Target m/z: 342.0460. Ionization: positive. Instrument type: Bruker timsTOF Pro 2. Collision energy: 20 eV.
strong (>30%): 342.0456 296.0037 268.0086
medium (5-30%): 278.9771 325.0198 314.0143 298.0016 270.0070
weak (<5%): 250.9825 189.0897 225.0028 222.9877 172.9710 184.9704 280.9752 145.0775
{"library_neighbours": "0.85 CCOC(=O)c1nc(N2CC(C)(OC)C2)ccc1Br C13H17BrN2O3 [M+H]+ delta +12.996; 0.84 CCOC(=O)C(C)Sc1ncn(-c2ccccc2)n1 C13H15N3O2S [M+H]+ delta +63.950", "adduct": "[M+H]+", "neutral_mass": "341.0375", "formula": "C13H16BrN3O3", "fragments": "325.0198 C13H14BrN2O3+; 314.0143 C11H13BrN3O3+; 296.0037 C11H11BrN3O2+; 278.9771 C11H8BrN2O2+; 268.0086 C10H11BrN3O+; 250.9825 C10H8BrN2O+", "neutral_losses": "H3N (ammonia) to 325.0198; C2H4 (ethylene) to 314.0143; C2H6O (ethanol) to 296.0037", "smiles": "CCOC(=O)c1nc(N2CCC(C(N)=O)C2)ccc1Br", "name": "ethyl 3-bromo-6-(3-carbamoylpyrrolidin-1-yl)pyridine-2-carboxylate"}
